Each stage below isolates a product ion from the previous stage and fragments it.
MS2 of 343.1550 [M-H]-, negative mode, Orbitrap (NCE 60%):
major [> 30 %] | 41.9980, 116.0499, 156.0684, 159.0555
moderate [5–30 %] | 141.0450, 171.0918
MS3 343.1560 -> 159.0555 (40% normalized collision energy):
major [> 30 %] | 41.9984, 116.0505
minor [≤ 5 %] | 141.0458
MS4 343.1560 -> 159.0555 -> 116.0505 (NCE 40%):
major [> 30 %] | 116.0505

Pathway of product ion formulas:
C21H19N4O- -(C12H12N2)-> C9H7N2O- -(CHNO)-> C8H6N-
{"formula": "C21H20N4O", "smiles": "c1cc(CCNC(=O)c2cc3ccccc3[nH]2)ccc1-c1ccnn1C"}
